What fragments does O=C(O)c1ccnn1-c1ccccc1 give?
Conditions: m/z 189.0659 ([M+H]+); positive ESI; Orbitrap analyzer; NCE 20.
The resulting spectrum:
118.065:5 145.076:13[C9H9N2+] 171.055:43[C10H7N2O+] 189.066:100[C10H9N2O2+]
